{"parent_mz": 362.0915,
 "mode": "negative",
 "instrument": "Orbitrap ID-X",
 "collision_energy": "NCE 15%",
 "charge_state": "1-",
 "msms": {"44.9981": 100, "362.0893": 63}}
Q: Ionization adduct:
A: [M+Cl]-
Q: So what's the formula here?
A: C17H17N3O4
Q: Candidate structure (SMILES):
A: O=C(Cc1coc2ccccc12)NC1(c2ncon2)CCOCC1
Q: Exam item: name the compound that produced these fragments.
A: 2-(1-benzofuran-3-yl)-N-[4-(1,2,4-oxadiazol-3-yl)oxan-4-yl]acetamide
